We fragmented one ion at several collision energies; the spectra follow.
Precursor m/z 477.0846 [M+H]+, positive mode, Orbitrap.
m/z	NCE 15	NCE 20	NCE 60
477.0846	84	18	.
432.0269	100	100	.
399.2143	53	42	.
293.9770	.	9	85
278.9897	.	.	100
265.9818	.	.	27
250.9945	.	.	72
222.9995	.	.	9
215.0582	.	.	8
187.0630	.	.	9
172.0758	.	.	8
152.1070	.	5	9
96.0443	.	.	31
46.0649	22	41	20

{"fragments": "432.0269 C20H19BrNO3S+, 293.9770 C12H9BrNO3+, 265.9818 C11H9BrNO2+, 46.0649 C2H8N+", "formula": "C22H25BrN2O3S", "class": "Indoles and derivatives / Indolecarboxylic acids and derivatives", "smiles": "CCOC(=O)c1c(CSc2ccccc2)n(C)c2cc(Br)c(O)c(CN(C)C)c12", "name": "Arbidol"}
